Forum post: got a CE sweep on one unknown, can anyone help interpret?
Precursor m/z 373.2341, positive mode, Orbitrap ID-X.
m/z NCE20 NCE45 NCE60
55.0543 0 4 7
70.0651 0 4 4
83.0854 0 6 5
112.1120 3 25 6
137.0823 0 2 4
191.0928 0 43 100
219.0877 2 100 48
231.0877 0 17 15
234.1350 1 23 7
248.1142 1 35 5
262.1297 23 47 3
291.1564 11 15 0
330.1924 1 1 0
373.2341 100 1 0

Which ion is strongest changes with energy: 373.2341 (C19H29N6O2+) at the low end, 191.0928 (C9H11N4O+) at the high end.
Which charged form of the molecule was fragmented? [M+H]+. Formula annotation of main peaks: 291.1564 C13H19N6O2+, 262.1297 C12H16N5O2+, 248.1142 C11H14N5O2+, 234.1350 C11H16N5O+, 231.0877 C11H11N4O2+, 219.0877 C10H11N4O2+, 191.0928 C9H11N4O+, 112.1120 C7H14N+. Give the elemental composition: C19H28N6O2. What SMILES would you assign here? C1(N2CC(C(=O)Nc3cnc(N4CCNCC4)nc3)CC2=O)CCCCC1. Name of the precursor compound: 1-cyclohexyl-5-oxo-N-[2-(piperazin-1-yl)pyrimidin-5-yl]pyrrolidine-3-carboxamide.
